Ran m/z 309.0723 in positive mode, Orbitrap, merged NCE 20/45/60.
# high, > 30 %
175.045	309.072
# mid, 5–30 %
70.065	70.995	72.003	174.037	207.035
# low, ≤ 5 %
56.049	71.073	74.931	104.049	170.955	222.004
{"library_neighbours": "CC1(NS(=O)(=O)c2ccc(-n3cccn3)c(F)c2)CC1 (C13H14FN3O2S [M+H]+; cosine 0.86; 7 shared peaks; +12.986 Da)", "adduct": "[M+H]+", "formula": "C14H16N2O2S2", "precursor_ion": "C14H17N2O2S2+", "fragments": "175.045 C10H9NS+, 174.037 C10H8NS+, 70.065 C4H8N+", "smiles": "c1cc(-c2nc(C)cs2)ccc1S(=O)(=O)NC1(C)CC1"}
